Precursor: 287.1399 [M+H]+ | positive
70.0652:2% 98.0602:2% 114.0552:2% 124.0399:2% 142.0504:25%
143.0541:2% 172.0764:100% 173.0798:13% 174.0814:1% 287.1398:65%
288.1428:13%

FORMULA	C16H18N2O3
FRAGMENTS	172.0764 C11H10NO+; 142.0504 C6H8NO3+
SMILES	CCn1cc(C(=O)N2CCC(C(=O)O)C2)c2ccccc21
INSTRUMENT	Bruker timsTOF Pro 2
COLLISION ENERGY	20 eV
CCS	167.0
